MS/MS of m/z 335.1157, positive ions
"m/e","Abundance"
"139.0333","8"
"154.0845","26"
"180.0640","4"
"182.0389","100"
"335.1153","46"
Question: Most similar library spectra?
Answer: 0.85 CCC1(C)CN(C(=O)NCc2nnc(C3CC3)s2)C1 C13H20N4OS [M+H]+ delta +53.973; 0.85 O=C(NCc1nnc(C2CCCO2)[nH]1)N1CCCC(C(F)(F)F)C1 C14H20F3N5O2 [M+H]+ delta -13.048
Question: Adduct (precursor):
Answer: [M+H]+
Question: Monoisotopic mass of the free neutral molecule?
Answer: 334.1075
Question: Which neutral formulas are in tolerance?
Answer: C12H24F2O4S2 (0.0 ppm), C13H17F3N4OS (+2.7 ppm), C15H18ClF3N2O (+7.3 ppm); 79 CHNOPSFCl formulas within 10 ppm
Question: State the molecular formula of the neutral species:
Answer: C13H17F3N4OS
Question: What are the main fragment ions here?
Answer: 182.0389 C7H8N3OS+; 180.0640 C7H9F3NO+; 154.0845 C6H11F3N+
Question: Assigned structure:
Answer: FC(F)(F)C1CCN(C(=O)NCc2nnc(C3CC3)s2)CC1
Question: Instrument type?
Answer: Bruker timsTOF Pro 2
Question: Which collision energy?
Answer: 20 eV
Question: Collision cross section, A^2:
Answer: 176.8
